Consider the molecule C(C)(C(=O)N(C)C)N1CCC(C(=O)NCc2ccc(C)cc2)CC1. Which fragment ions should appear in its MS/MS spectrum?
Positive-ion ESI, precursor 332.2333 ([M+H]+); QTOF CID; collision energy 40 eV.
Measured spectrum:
m/z 105.0704=50 [C8H9+] 110.0969=23 [C7H12N+] 138.0920=65 [C8H12NO+] 140.1078=7 [C8H14NO+] 159.0929=3 [C10H11N2+] 216.1392=2 [C14H18NO+] 259.1813=100 [C16H23N2O+].
Collision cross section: 188.4
